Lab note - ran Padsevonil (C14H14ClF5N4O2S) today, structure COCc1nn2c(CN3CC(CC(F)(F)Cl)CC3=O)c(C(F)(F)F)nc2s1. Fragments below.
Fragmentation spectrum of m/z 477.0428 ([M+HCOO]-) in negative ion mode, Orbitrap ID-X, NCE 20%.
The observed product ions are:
44.9977	99
80.9744	4
325.0298	29
361.0062	100
395.0592	41
431.0360	36
